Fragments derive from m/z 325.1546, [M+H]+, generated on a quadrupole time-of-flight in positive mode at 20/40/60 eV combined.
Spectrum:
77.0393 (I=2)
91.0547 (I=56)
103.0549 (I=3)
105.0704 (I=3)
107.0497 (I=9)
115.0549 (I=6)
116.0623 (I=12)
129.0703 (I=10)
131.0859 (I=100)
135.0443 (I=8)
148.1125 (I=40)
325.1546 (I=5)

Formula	C19H20N2O3
Rdbe	11
Groups	carboxylic acid, urea, benzene ring
Smiles	O=C(NCc1ccc(C(=O)O)cc1)NCC1CC1c1ccccc1
